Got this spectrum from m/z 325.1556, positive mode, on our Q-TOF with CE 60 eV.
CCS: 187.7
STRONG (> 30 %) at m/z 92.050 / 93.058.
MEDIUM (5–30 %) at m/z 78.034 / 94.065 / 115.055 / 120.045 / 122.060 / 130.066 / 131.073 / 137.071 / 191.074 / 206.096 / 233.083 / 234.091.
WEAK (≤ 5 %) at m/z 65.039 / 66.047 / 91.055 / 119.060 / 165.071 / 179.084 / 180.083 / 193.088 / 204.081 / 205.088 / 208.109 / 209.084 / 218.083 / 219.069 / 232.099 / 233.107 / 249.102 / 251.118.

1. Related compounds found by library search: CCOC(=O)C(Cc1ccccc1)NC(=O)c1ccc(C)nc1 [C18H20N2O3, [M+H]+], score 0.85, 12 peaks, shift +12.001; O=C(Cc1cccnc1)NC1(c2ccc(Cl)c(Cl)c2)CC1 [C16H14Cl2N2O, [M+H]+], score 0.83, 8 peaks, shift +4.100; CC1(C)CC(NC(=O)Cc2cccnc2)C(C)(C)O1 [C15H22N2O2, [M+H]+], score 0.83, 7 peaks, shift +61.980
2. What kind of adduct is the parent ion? [M+H]+
3. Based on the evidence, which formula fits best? C19H20N2O3
4. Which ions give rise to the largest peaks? 130.066 C9H8N+, 120.045 C7H6NO+, 94.065 C6H8N+, 93.058 C6H7N+, 92.050 C6H6N+
5. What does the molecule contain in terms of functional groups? ester, amide, benzene ring, pyridine
6. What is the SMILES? CCOC(=O)C1(NC(=O)c2ccc(C)nc2)Cc2ccccc2C1
